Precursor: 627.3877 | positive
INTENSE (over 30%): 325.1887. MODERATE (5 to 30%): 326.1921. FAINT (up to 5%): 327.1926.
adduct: [2M+Na]+
formula: C18H26N2O2
rdbe: 7
instrument: Bruker timsTOF Pro 2
collision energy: stepped 20/40/60 eV
